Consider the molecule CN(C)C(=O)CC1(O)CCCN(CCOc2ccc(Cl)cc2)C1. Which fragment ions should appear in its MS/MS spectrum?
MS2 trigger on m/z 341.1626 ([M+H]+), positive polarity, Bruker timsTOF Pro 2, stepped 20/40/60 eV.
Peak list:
80.051,0.04[C5H6N+] 94.066,0.07[C6H8N+] 95.074,0.20[C6H9N+] 108.082,0.11[C7H10N+] 122.097,0.09[C8H12N+] 123.105,0.19[C8H13N+] 140.108,0.03[C8H14NO+] 152.108,0.05[C9H14NO+] 155.027,0.03[C8H8ClO+] 184.054,0.08[C9H11ClNO+] 250.100,0.94[C14H17ClNO+] 254.095,0.05[C13H17ClNO2+] 278.095,0.11[C15H17ClNO2+] 296.106,0.05[C15H19ClNO3+] 323.153,0.76[C17H24ClN2O2+] 341.164,1.00[C17H26ClN2O3+]
Collision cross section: 183.4
